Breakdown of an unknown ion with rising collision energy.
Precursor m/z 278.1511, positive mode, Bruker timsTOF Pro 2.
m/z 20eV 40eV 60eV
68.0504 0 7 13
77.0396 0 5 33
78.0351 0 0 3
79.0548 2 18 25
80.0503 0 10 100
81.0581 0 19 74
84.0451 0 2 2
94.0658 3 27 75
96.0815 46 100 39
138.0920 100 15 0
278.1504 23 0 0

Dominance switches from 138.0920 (C8H12NO+) to 80.0503 (C5H6N+) across the collision energy range.
1. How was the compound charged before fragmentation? [M+H]+
2. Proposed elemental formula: C14H19N3O3
3. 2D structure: COCc1cc(=O)n(Cc2ncc(C(C)(C)C)o2)cn1
